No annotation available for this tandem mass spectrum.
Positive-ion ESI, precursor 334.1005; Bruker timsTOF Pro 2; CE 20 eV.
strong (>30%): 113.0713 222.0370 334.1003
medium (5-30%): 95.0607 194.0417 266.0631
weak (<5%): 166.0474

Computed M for [M+H]+: 334.1005 - 1.0073 = 333.0932
72 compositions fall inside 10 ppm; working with C16H13F2N3O3 (+2.2 ppm; RDBE 11).
Working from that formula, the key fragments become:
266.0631 C13H10F2NO3+, loss of C3H4N2
222.0370 C11H6F2NO2+, loss of C5H8N2O
194.0417 C10H6F2NO+, loss of C6H8N2O2
113.0713 C5H9N2O+, loss of C11H5F2NO2
95.0607 C5H7N2+, loss of C11H7F2NO3
Here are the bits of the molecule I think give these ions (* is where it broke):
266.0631 *CCOC(=O)Cc1coc(-c2ccc(F)c(F)c2)n1
222.0370 *C(=O)Cc1coc(-c2ccc(F)c(F)c2)n1
194.0417 *Cc1coc(-c2ccc(F)c(F)c2)n1
113.0713 *OCCn1cccn1
Name: 2-(1H-pyrazol-1-yl)ethyl 2-[2-(3,4-difluorophenyl)-1,3-oxazol-4-yl]acetate; Formula: C16H13F2N3O3; SMILES: O=C(Cc1coc(-c2ccc(F)c(F)c2)n1)OCCn1cccn1
